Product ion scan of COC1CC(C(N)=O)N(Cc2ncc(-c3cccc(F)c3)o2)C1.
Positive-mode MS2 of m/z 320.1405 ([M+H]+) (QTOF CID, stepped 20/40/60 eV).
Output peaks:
mass;Abund;annotation
320.1412;8;C16H19FN3O3+
275.1201;100;C15H16FN2O2+
243.0942;8;C14H12FN2O+
176.0517;72;C10H7FNO+
157.0981;5;C7H13N2O2+
123.0250;7;
121.0457;93;
101.0391;15;
100.0762;16;C5H10NO+
95.0297;3;C6H4F+
